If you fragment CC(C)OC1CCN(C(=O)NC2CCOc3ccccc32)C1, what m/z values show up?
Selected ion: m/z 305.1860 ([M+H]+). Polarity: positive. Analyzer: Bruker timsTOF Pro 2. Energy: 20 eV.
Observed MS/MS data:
70.0656:4 | 105.0703:4 | 114.0552:27 | 130.1230:15 | 131.0820:8 | 133.0652:100 | 156.1021:53 | 173.1287:47 | 305.1863:10
CCS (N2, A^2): 174.9
